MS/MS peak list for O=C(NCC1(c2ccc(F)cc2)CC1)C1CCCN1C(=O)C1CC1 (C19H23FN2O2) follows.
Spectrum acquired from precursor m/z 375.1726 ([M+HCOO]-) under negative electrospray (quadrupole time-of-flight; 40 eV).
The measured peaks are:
m/z;abundance;label
92.050;3;C6H6N-
107.050;6;C7H7O-
109.046;3;C7H6F-
135.060;8;C9H8F-
136.040;18;C7H6NO2-
164.071;9;C9H10NO2-
190.068;15;C11H9FNO-
244.115;11;C15H15FNO-
261.141;94;C15H18FN2O-
329.168;100;C19H22FN2O2-
Collision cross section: 188.6
